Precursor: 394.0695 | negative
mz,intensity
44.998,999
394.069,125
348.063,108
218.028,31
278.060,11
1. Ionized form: [M+HCOO]-
2. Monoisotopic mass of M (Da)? 349.0708
3. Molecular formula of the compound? C13H14F3N3O3S
4. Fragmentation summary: 348.063 C13H13F3N3O3S-, 218.028 C11H8NO2S-
5. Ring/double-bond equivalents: 7
6. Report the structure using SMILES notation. NC(=O)NC1CCN(C(=O)c2ccccc2[S+]([O-])C(F)(F)F)C1
7. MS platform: Orbitrap ID-X
8. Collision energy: NCE 15%
